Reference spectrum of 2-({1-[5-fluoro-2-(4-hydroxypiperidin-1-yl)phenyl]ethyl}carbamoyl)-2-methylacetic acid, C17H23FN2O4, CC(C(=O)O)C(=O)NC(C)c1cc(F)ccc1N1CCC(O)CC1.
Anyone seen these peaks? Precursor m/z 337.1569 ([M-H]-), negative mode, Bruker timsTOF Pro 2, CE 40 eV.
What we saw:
+++, over 30%: 293.1685 / 221.1085 / 219.1309 / 209.1091 / 98.0603 / 72.0448 / 71.0497
++, 5 to 30%: 192.0839 / 165.0831 / 149.0518 / 136.0566 / 124.0565
